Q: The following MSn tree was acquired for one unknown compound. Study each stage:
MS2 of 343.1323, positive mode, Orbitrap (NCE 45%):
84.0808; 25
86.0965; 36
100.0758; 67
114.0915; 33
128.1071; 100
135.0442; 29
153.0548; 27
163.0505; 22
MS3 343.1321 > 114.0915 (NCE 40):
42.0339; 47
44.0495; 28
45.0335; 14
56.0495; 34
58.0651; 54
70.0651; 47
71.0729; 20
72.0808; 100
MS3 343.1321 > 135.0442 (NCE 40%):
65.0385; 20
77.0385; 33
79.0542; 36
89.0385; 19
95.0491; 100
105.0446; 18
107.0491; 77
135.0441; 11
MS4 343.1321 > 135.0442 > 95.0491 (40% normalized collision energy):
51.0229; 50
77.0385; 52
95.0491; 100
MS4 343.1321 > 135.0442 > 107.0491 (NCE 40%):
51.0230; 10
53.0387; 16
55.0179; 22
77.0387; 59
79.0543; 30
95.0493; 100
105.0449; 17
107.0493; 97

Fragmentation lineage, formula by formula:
C15H23N2O5S+ -(C9H11NO4S)-> C6H12NO+
C15H23N2O5S+ -(C7H16N2O3S)-> C8H7O2+ -(C2O)-> C6H7O+
C15H23N2O5S+ -(C7H16N2O3S)-> C8H7O2+ -(CO)-> C7H7O+
Q: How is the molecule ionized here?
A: [M+H]+
Q: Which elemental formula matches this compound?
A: C15H22N2O5S
Q: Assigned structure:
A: Cc1cc(C(=O)O)ccc1S(=O)(=O)NCCN1CCCOCC1
